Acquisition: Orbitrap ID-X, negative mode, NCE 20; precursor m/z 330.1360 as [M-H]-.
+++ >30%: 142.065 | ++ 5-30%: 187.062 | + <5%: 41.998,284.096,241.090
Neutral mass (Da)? 331.1433. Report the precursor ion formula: C19H16N5O-. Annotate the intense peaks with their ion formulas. 187.062 C9H7N4O-, 142.065 C10H8N-, 41.998 CNO-. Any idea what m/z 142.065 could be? C10H8N-. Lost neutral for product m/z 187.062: C10H9N. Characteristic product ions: 41.998 = cyanate. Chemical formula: C19H17N5O. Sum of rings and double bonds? 14. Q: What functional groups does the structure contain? urea, benzene ring, pyridine. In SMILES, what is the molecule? O=C(NCCc1nnc2ccccn12)Nc1cccc2ccccc12.
